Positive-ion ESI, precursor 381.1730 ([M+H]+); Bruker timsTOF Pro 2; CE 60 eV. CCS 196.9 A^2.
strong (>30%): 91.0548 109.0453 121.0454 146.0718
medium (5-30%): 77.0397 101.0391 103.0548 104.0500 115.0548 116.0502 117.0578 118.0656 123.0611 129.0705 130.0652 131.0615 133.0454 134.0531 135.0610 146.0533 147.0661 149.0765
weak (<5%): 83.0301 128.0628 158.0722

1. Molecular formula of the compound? C21H21FN4O2
2. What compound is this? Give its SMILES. O=C(Cn1cc(-c2ccccc2)nn1)NC1(c2ccc(F)cc2)CCOCC1
